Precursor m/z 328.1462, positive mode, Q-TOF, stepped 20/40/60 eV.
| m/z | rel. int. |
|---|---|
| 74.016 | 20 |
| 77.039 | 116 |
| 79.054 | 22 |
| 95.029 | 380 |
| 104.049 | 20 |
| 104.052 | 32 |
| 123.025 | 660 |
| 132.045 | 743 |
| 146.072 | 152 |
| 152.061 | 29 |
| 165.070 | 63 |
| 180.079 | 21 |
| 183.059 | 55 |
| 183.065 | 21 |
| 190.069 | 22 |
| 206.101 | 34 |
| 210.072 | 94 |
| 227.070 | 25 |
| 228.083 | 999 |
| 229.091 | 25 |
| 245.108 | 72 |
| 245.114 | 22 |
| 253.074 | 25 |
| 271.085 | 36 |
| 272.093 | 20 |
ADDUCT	[M+H]+
NEUTRAL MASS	327.1383
FRAGMENTS	245.108 C14H14FN2O+, 146.072 C8H8N3+, 132.045 C8H6NO+, 123.025 C7H4FO+, 95.029 C6H4F+, 77.039 C6H5+
FORMULA	C18H18FN3O2
SMILES	O=C(NCc1cccc(NC(=O)c2cccc(F)c2)c1)NC1CC1
